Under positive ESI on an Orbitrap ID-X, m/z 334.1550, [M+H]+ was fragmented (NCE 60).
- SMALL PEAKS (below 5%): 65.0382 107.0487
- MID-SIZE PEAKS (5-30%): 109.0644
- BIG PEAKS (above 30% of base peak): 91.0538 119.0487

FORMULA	C20H19N3O2
RDBE	13
GROUPS	amide, benzene ring
SMILES	o1nc(C2CC2)nc1Cc1ccccc1NC(=O)c1ccccc1C
